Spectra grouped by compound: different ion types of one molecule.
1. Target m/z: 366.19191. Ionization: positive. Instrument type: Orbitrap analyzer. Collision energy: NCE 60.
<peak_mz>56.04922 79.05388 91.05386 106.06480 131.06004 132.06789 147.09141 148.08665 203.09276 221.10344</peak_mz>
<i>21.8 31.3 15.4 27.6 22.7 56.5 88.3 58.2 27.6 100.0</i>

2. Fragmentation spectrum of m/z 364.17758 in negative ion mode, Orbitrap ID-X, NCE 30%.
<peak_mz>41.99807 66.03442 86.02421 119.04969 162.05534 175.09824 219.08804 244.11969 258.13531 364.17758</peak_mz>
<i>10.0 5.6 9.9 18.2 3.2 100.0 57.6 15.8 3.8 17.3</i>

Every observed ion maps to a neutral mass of 365.1846 from 366.19191 as [M+H]+; 365.1849 from 364.17758 as [M-H]-.
Molecular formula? C20H23N5O2
Which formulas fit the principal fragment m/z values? from the [M-H]- precursor, 244.11969 C12H14N5O-, 175.09824 C9H11N4-, 119.04969 C8H7O-, 86.02421 C3H4NO2-, 41.99807 CNO-
Proposed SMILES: Cc1nn(C)c(C)c1-c1cc(C(=O)N2CCOC(c3ccccc3)C2)[nH]n1
